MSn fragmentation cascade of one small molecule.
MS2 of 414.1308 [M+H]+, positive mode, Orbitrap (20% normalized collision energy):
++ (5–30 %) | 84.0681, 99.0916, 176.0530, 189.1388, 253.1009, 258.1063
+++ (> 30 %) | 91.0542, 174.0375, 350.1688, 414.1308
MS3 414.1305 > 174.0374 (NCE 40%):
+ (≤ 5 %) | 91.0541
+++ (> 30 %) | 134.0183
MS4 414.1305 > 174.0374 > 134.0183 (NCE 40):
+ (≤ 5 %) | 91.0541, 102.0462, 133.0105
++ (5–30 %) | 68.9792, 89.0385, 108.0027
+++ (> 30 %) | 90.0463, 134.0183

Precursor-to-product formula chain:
C21H24N3O2S2+ -(C11H16N2O2S)-> C10H8NS+ -(C2H2N)-> C8H6S+
{"formula": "C21H23N3O2S2", "smiles": "O=S(=O)(Cc1ccccc1)N1CCN(Cc2nc(-c3ccccc3)cs2)CC1"}
